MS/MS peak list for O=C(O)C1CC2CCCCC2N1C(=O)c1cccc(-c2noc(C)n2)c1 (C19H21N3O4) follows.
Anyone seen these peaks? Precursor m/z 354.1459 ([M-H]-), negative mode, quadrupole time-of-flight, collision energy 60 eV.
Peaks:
big peaks [above 30% of base peak]: 266.1291 83.0251 159.0560 116.0387 | mid-size peaks [5-30%]: 267.1231 | small peaks [below 5%]: 267.0305 257.0752
Collision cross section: 195.8
